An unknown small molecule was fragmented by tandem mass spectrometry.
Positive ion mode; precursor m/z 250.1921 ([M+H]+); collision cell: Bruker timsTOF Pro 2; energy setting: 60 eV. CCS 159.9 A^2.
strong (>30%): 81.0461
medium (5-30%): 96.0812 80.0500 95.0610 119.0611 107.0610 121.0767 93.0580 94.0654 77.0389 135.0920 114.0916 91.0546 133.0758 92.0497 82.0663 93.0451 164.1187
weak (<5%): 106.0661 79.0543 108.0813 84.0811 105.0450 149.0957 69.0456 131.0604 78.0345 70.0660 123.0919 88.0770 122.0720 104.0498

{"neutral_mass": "249.1841", "precursor_ion": "C14H24N3O+", "fragments": "119.0611 C7H7N2+, 96.0812 C6H10N+, 95.0610 C5H7N2+, 81.0461 C4H5N2+, 80.0500 C5H6N+", "formula": "C14H23N3O", "rdbe": "5", "groups": "tertiary amine, piperidine, pyrazole", "smiles": "c1cc(C2CCCN(CCOCC3CC3)C2)[nH]n1"}
